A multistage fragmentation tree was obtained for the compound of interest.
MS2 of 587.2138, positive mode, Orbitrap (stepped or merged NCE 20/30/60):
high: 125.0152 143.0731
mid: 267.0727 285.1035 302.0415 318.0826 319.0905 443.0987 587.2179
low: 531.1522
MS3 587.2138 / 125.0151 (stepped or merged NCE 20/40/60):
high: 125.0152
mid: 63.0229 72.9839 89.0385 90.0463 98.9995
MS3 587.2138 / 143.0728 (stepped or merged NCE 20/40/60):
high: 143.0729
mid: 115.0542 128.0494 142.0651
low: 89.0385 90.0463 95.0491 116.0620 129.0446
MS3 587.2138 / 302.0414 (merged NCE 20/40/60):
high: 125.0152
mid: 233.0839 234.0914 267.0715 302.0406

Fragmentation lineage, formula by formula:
C34H36ClN2O3S+, minus C27H30N2O3S gives C7H6Cl+
C34H36ClN2O3S+, minus C24H27ClNO3S gives C10H9N+
Question: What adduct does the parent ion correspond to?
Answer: [M+H]+
Question: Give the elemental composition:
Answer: C34H35ClN2O3S
Question: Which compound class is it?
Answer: Organoheterocyclic compounds / Quinolines and derivatives
Question: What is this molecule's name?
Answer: Quiflapon
Question: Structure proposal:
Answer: CC(C)(C)Sc1c(CC(C)(C)C(=O)O)n(Cc2ccc(Cl)cc2)c2ccc(OCc3ccc4ccccc4n3)cc12
